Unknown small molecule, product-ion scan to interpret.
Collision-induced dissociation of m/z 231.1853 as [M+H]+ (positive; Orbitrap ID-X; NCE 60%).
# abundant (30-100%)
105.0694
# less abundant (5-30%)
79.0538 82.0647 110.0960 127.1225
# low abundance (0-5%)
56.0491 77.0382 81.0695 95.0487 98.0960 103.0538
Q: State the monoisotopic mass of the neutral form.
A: 230.1783
Q: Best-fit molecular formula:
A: C15H22N2
Q: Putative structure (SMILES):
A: CC(NC1CN2CCC1CC2)c1ccccc1
